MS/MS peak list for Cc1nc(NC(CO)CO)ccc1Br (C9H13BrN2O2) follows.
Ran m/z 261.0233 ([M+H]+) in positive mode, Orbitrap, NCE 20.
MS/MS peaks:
strong (>30%): 261.023 [C9H14BrN2O2+] 243.013 [C9H12BrN2O+]
medium (5-30%): 198.987 [C7H8BrN2+] 186.987 [C6H8BrN2+]
weak (<5%): 225.002 [C9H10BrN2+] 213.002 [C8H10BrN2+]
